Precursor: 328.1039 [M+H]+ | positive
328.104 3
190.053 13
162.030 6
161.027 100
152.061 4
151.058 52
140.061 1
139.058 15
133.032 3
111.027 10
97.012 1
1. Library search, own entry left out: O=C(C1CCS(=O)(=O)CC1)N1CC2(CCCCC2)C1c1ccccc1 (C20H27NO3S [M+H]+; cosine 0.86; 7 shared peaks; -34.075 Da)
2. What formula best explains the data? C15H21NO3S2
3. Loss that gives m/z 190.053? C8H10S
4. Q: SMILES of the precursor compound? CC1(C)CN(C(=O)CC2CCS(=O)(=O)C2)C1c1cccs1
5. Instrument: Bruker timsTOF Pro 2
6. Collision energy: 20 eV
7. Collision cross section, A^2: 172.6
